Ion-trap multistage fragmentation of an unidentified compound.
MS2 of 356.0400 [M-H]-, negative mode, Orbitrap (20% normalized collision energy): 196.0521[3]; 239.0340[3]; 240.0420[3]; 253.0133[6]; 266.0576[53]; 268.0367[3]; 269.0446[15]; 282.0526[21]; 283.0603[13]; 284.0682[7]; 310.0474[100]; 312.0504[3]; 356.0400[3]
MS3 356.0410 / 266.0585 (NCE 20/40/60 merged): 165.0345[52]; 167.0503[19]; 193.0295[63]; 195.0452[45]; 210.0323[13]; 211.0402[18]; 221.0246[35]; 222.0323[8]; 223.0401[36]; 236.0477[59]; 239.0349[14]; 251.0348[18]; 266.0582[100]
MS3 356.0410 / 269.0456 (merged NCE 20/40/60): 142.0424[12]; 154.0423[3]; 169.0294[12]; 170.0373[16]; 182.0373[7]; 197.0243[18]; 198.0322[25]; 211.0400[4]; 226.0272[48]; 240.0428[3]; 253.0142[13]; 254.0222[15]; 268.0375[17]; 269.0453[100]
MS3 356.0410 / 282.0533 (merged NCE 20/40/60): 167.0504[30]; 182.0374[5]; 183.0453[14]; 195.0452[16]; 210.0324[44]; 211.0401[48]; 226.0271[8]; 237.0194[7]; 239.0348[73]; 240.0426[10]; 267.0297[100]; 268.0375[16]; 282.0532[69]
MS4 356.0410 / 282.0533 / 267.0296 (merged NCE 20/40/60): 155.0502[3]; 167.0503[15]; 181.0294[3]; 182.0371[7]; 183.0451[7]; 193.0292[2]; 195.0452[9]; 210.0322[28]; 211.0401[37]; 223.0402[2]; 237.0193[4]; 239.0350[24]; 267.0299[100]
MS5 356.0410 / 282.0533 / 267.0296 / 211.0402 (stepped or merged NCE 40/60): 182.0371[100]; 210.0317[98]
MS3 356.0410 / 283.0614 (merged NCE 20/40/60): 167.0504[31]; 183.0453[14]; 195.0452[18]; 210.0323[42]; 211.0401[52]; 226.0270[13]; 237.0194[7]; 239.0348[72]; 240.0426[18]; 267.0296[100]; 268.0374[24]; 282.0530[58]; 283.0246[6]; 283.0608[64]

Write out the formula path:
C17H10NO8-, minus CNO4 gives C16H10O4-
C17H10NO8-, minus C2HNO3 gives C15H9O5-
C17H10NO8-, minus CNO3 gives C16H10O5-, minus CH3 gives C15H7O5-, minus C2O2 gives C13H7O3-
1. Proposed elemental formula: C17H11NO8
2. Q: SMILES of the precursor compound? c12cc([N+](=O)[O-])c3c(C(=O)O)cc4c(c3c1cc(O)cc2OC)OCO4
3. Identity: Aristolochic acid d
